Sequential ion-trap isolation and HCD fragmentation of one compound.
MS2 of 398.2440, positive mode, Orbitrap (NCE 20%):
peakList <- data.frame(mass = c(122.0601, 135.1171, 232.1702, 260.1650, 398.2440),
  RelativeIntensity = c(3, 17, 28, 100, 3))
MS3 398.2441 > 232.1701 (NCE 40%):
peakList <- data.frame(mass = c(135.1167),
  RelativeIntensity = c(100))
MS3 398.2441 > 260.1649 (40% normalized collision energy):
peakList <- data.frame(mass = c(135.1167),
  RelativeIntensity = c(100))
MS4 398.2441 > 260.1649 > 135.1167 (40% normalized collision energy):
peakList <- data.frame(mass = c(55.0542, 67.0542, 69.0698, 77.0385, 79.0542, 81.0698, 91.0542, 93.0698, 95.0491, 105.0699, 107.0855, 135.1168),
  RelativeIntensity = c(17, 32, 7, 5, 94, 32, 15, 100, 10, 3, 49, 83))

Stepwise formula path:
C23H32N3O3+ -(C8H10N2O2)-> C15H22NO+
C23H32N3O3+ -(C7H10N2O)-> C16H22NO2+ -(C6H7NO2)-> C10H15+
- Which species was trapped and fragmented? [M+H]+
- Best-fit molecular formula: C23H31N3O3
- 2D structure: COc1ccc(CNC(=O)C2CCCN2C(=O)C23CC4CC(CC(C4)C2)C3)cn1
